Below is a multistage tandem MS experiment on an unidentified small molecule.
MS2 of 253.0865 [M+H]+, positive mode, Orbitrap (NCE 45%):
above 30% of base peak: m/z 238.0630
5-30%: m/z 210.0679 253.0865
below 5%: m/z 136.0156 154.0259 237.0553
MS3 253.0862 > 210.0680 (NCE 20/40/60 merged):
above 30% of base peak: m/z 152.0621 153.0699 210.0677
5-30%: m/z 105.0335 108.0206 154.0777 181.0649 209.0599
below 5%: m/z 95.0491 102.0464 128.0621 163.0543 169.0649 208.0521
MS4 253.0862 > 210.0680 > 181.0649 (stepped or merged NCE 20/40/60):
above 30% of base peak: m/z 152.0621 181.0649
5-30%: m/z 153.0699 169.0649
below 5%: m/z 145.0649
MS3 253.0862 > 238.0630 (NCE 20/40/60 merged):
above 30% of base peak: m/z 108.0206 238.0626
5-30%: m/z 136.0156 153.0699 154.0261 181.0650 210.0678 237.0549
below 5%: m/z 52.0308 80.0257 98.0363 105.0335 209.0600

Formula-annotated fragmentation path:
C16H13O3+ -(C2H3O)-> C14H10O2+ -(CHO)-> C13H9O+
C16H13O3+ -(CH3)-> C15H10O3+
Q: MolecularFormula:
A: C16H12O3
Q: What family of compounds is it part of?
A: O-methylated flavonoids
Q: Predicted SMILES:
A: COc1cccc2oc(-c3ccccc3)cc(=O)c12
Q: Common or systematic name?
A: 5-Methoxyflavone
